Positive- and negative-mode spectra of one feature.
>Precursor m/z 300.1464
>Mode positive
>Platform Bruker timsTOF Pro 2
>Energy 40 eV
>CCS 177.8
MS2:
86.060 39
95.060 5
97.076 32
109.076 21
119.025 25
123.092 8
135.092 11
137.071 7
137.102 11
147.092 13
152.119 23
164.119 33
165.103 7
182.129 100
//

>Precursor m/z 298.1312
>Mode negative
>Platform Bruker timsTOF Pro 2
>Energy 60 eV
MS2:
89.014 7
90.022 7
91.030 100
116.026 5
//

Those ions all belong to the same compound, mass 299.1391 from 300.1464 as [M+H]+; 299.1385 from 298.1312 as [M-H]-.
1. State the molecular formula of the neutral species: C15H17N5O2
2. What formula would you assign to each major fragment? from the [M+H]+ precursor, 182.129 C9H16N3O+; 164.119 C9H14N3+; 119.025 C6H3N2O+; 97.076 C5H9N2+; 86.060 C4H8NO+
3. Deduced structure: Cc1c(C2OCCC2NC(=O)c2ccc(C#N)[nH]2)cnn1C
